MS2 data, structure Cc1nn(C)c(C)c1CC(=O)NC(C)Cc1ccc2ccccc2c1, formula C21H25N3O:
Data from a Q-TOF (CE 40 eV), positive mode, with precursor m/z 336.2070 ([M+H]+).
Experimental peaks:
mass/charge	82.0654	123.0925	128.0629	129.0698	141.0707	151.0874	154.0780	168.1141	169.1020	336.2062
Intensity	3	98	5	4	100	13	4	4	23	7
ion	C5H8N+	C7H11N2+	C10H8+	C10H9+	C11H9+	C8H11N2O+	C12H10+	C8H14N3O+	C13H13+	C21H26N3O+
Ion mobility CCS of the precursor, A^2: 172.1
